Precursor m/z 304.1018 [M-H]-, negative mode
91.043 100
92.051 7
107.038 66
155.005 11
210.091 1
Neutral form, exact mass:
305.1086
Formula:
C16H19NO3S
Which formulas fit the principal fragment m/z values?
155.005 C6H5NO2S-; 92.051 C6H6N-; 91.043 C6H5N-
Anyone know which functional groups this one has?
sulfone, alcohol, aniline nitrogen, benzene ring
Q: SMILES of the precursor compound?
Cc1ccccc1CNc1ccc(S(=O)(=O)CCO)cc1
Which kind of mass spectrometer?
Bruker timsTOF Pro 2
CE:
60 eV
CCS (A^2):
175.5
